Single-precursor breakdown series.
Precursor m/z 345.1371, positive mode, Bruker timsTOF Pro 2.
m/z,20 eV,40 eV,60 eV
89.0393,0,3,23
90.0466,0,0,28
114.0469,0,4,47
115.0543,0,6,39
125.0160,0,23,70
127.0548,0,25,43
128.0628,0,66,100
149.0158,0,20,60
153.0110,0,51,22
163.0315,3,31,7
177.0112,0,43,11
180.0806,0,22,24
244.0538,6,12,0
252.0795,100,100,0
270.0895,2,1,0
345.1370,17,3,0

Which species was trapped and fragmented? [M+H]+
For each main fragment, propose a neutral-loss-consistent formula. 252.0795 C13H15ClNO2+, 244.0538 C14H11ClNO+, 180.0806 C13H10N+, 177.0112 C10H6ClO+, 153.0110 C8H6ClO+, 125.0160 C7H6Cl+, 90.0466 C7H6+, 89.0393 C7H5+
What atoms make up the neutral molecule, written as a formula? C19H21ClN2O2
Can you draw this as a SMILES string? C#CCN(CC#C)C(=O)c1cc(CNC(=O)C(C)(C)C)ccc1Cl
